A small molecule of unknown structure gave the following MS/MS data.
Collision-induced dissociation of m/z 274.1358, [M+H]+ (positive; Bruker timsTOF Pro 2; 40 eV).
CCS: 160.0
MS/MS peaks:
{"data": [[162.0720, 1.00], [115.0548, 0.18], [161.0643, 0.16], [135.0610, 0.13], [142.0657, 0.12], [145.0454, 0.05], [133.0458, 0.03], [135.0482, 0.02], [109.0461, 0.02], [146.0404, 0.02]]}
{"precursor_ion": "C15H17FN3O+", "formula": "C15H16FN3O", "groups": "amide, nitrile, benzene ring, indole, aryl fluoride", "smiles": "CC(C)(C#N)C(=O)NCCc1c[nH]c2cc(F)ccc12", "name": "2-cyano-N-[2-(6-fluoro-1H-indol-3-yl)ethyl]-2,2-dimethylacetamide"}
